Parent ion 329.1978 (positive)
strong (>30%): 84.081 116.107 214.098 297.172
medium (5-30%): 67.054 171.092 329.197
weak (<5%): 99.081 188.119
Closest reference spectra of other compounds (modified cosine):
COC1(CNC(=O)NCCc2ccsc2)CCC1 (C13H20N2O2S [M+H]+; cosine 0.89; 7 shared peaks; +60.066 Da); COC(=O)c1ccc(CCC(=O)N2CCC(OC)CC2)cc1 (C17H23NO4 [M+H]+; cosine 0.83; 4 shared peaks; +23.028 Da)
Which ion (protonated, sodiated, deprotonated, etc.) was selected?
[M+H]+
Neutral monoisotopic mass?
328.1899
Molecular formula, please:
C18H24N4O2
Formula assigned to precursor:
C18H25N4O2+
Major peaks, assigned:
297.172 C17H21N4O+; 214.098 C12H12N3O+; 171.092 C11H11N2+; 116.107 C6H14NO+; 84.081 C5H10N+; 67.054 C5H7+
Which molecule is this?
3-[(1-methoxycyclobutyl)methyl]-1-{[3-(1-methyl-1H-pyrazol-4-yl)phenyl]methyl}urea
Putative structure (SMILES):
COC1(CNC(=O)NCc2cccc(-c3cnn(C)c3)c2)CCC1
Instrument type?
Bruker timsTOF Pro 2
CE:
20 eV
CCS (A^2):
180.9
